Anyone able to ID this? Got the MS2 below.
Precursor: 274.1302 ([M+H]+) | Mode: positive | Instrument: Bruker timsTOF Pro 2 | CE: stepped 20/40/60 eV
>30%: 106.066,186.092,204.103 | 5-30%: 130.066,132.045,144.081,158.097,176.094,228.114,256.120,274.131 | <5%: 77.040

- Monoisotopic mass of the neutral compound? 273.1226
- What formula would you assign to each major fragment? 204.103 C12H14NO2+, 186.092 C12H12NO+, 176.094 C8H10N5+, 158.097 C11H12N+, 144.081 C10H10N+, 132.045 C8H6NO+, 130.066 C9H8N+, 106.066 C7H8N+
- Identify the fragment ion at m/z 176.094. C8H10N5+
- Which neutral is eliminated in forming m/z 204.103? CH2N4
- Empirical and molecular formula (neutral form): C13H15N5O2
- Identify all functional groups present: amide; alcohol; benzene ring
- Structure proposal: O=C(Nc1ccc(Cc2nnn[nH]2)cc1)C1(O)CCC1
